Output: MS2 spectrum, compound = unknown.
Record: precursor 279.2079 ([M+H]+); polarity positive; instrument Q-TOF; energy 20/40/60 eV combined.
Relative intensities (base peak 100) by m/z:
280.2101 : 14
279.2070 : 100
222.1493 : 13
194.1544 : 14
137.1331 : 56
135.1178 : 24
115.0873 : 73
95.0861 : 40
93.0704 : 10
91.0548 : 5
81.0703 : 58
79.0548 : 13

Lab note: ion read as [M+H]+, so M = 279.2079 - 1.0073 = 278.2006 Da.
10 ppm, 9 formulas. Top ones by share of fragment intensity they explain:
C9H26N8S +1.8 ppm, 58%
C16H26N2O2 +4.3 ppm, 96%
C11H24F2N6 -8.7 ppm, 71%
C9H23FN8O +9.8 ppm, 70%
Second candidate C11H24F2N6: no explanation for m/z 222.1493. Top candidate C16H26N2O2: C13H20NO2+.
Formula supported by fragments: C16H26N2O2, +4.3 ppm, RDBE 5.
Interpreting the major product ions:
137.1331 C10H17+, loss of C6H10N2O2
135.1178 C10H15+, loss of C6H12N2O2
115.0873 C5H11N2O+, loss of C11H16O
95.0861 C7H11+, loss of C9H16N2O2
81.0703 C6H9+, loss of C10H18N2O2
Bond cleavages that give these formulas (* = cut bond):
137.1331 *C1CCC2CCCCC2C1
135.1178 *C1CCC2CCCCC2C1
115.0873 *N1CC(=O)N(CC)C1
81.0703 *C1CCCCC1*
Answer: 1-(decahydronaphthalene-2-carbonyl)-3-ethylimidazolidin-4-one; C16H26N2O2; CCN1CN(C(=O)C2CCC3CCCCC3C2)CC1=O
